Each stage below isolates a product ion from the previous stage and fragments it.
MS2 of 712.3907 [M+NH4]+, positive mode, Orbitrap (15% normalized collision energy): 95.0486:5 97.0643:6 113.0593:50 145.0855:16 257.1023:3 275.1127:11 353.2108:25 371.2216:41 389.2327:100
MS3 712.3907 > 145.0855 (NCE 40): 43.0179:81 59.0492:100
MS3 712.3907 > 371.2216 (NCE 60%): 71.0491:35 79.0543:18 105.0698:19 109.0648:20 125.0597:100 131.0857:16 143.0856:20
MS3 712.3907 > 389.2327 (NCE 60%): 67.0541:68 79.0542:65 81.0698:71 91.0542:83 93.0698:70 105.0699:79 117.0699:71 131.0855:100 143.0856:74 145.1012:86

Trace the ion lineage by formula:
C36H58NO13+ -(C29H45NO10)-> C7H13O3+
C36H58NO13+ -(C13H27NO9)-> C23H31O4+
C36H58NO13+ -(C13H25NO8)-> C23H33O5+
1. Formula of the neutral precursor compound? C36H54O13
2. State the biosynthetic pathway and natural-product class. Terpenoids > Steroids
3. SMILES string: C12CCC3CC(OC4CC(OC)C(OC5OC(CO)C(O)C(O)C5O)C(C)O4)CCC3(C=O)C1CCC1(C)C(C3=CC(=O)OC3)CCC21O
4. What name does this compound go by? Boivinide c
